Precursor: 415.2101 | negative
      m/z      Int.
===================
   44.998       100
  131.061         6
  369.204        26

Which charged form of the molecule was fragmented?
[M+HCOO]-
MONOISOTOPIC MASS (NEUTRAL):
370.2117
Chemical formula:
C19H26N6O2
What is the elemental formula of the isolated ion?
C20H27N6O4-
Deduced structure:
Cc1nc2ccccc2n1CCNC(=O)N1CCC(N2CCNC2=O)CC1
Compound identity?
N-[2-(2-methyl-1H-1,3-benzodiazol-1-yl)ethyl]-4-(2-oxoimidazolidin-1-yl)piperidine-1-carboxamide
MS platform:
Orbitrap ID-X
CE:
NCE 20%
